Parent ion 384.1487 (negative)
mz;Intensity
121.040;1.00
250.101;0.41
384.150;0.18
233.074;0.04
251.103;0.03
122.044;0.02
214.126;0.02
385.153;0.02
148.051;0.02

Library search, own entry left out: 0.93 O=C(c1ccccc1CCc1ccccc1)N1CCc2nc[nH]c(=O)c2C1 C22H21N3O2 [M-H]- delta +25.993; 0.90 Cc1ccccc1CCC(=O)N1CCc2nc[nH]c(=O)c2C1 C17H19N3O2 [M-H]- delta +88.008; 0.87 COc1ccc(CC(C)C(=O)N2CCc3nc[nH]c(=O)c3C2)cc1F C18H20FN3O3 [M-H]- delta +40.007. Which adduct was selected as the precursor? [M-H]-. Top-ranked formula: C21H24ClN3O2. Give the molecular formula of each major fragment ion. 250.101 C14H17ClNO-; 233.074 C14H14ClO-; 121.040 C6H5N2O-. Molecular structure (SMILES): O=C(N1CCc2nc[nH]c(=O)c2C1)C1(Cc2cccc(Cl)c2)CCCCC1. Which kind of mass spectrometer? Bruker timsTOF Pro 2. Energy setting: 40 eV. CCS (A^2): 192.1.
